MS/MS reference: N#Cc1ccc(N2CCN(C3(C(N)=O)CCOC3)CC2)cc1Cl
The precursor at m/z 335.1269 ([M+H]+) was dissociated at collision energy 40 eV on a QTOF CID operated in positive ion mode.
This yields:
strong (>30%): 219.0559 234.0800 [C12H13ClN3+] 290.1058 [C15H17ClN3O+]
medium (5-30%): 163.0062 [C8H4ClN2+] 179.0377 [C9H8ClN2+] 191.0372 [C10H8ClN2+] 218.0484 [C11H9ClN3+] 222.0806 [C11H13ClN3+] 262.0748 [C13H13ClN3O+]
weak (<5%): 190.0288 193.0539 [C10H10ClN2+] 203.0380 [C11H8ClN2+] 232.0648 [C12H11ClN3+]
